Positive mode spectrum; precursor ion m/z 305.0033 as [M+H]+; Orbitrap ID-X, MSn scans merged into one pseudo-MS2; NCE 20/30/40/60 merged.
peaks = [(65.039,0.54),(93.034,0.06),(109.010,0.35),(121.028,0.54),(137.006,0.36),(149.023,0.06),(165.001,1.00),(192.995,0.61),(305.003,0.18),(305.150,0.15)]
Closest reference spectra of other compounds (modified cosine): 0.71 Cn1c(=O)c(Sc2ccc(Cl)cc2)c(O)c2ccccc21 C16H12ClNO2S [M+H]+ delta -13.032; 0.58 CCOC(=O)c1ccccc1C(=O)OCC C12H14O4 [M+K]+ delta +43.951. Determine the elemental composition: C15H9ClO3S. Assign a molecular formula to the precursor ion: C15H10ClO3S+. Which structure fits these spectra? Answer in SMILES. O=c1oc2ccccc2c(O)c1Sc1ccc(Cl)cc1.
